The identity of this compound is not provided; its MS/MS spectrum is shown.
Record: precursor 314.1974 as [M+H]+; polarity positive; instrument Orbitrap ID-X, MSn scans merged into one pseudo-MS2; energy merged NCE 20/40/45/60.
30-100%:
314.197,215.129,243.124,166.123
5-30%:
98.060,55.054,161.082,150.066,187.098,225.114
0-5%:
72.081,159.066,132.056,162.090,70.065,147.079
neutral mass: 313.1903
precursor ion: C17H24N5O+
fragments: 243.124 C13H15N4O+; 215.129 C12H15N4+; 166.123 C10H16NO+; 98.060 C5H8NO+; 55.054 C4H7+
neutral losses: C4H9N (pyrrolidine) to 243.124
formula: C17H23N5O
rdbe: 9
groups: amide, pyridine, piperidine, pyrrolidine, pyrazole
smiles: Cn1ncc2c(N3CCC(C(=O)N4CCCC4)CC3)ccnc21
name: 1-{1-methyl-1H-pyrazolo[3,4-b]pyridin-4-yl}-4-(pyrrolidine-1-carbonyl)piperidine
